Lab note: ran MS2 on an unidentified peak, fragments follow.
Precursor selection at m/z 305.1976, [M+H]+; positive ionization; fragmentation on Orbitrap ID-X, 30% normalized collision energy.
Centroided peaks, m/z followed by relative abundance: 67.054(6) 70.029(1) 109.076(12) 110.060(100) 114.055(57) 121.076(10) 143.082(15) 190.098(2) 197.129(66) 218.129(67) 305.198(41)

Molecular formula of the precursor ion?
C16H25N4O2+
Q: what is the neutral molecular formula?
C16H24N4O2
Double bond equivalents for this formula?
7
Detected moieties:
aniline nitrogen; urea; pyridine; piperidine; morpholine
SMILES:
c1(N(C)C2CCN(C(=O)N3CCOCC3)CC2)ccccn1
